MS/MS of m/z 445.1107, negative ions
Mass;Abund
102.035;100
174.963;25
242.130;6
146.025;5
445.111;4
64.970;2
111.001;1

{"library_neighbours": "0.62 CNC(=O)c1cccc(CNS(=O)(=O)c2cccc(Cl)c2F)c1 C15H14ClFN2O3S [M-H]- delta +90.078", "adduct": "[M-H]-", "formula": "C21H23ClN4O3S", "precursor_ion": "C21H22ClN4O3S-", "smiles": "O=c1c2ccccc2c(CNS(=O)(=O)c2cccc(Cl)c2)nn1CCN1CCCC1", "instrument": "Orbitrap ID-X", "collision_energy": "NCE 45%"}
